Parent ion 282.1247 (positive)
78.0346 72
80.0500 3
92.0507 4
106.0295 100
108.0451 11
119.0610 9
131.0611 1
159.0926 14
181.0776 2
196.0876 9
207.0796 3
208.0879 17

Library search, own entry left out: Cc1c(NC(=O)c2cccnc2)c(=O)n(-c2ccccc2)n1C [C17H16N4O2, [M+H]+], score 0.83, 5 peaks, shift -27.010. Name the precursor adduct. [M+H]+. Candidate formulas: C9H15N9S (+1.1 ppm), C15H20ClNO2 (-3.0 ppm), C16H15N3O2 (+3.5 ppm), C8H16F5N3O2 (+4.1 ppm), C11H21FNO4P (-6.4 ppm); 21 CHNOPSFCl formulas within 10 ppm. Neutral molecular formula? C16H15N3O2. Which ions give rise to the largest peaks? 208.0879 C13H10N3+, 159.0926 C10H11N2+, 108.0451 C6H6NO+, 106.0295 C6H4NO+, 78.0346 C5H4N+. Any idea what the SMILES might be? CC1CN(C(=O)c2cccnc2)c2ccccc2NC1=O. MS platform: Bruker timsTOF Pro 2. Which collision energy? 40 eV. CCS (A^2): 168.5.
